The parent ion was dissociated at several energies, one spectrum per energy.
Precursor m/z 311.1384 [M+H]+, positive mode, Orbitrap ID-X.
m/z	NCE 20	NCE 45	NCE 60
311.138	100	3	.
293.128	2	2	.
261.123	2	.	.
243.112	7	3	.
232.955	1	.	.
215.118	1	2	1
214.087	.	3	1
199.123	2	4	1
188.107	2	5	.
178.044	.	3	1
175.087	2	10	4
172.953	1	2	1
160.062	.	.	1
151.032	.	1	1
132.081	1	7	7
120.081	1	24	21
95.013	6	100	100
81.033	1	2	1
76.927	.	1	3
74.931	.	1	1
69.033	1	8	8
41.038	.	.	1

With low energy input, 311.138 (C18H19N2O3+) is the prominent product ion; with high energy input, 95.013 (C5H3O2+) is.
FORMULA: C18H18N2O3
SMILES: O=C(Nc1ccc2c(c1)CN(C(=O)c1ccco1)CC2)C1CC1
